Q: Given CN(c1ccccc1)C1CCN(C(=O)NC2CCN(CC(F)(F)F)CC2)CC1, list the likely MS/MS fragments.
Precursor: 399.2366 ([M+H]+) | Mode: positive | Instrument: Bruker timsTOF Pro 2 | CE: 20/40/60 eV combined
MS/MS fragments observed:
84.081 (29), 108.081 (4), 110.021 (6), 112.037 (4), 132.081 (4), 138.053 (9), 146.097 (7), 164.069 (14), 166.084 (87), 189.103 (17), 191.155 (51), 209.090 (100), 217.134 (2), 292.164 (4), 399.237 (55)
CCS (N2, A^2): 194.2
